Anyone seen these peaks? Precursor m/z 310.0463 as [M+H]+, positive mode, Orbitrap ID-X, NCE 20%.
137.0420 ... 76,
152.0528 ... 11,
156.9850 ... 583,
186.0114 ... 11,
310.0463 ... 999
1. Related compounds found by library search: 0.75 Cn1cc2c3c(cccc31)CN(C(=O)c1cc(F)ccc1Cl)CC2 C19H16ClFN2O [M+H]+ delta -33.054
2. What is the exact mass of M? 309.0390
3. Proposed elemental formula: C15H13ClFNOS
4. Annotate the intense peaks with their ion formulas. 156.9850 C7H3ClFO+, 137.0420 C8H9S+
5. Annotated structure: O=C(c1ccc(F)cc1Cl)N1CCC(c2cccs2)C1
